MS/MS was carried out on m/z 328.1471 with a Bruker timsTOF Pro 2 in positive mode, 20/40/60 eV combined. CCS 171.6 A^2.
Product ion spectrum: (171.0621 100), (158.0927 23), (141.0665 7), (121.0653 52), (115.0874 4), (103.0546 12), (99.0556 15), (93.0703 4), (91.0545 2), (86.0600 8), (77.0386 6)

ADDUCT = [M+H]+
FORMULA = C15H19F2N3O3
NAME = N-{1-[4-(difluoromethoxy)phenyl]ethyl}-5-oxo-1,4-diazepane-1-carboxamide
SMILES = C1CC(=O)NCCN1C(=O)NC(C)c1ccc(OC(F)F)cc1
